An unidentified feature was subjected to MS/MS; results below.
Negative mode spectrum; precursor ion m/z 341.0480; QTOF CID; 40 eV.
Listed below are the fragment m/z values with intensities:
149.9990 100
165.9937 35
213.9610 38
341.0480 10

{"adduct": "[M-H]-", "neutral_mass": "342.0553", "precursor_ion": "C13H14ClN4O3S-", "fragments": "213.9610 C7H3ClN2O2S-", "formula": "C13H15ClN4O3S", "rdbe": "8", "groups": "lactam, sulfonamide, pyridine, aryl chloride", "smiles": "CN1CCN(S(=O)(=O)c2c[nH]c3ncc(Cl)cc23)CCC1=O"}
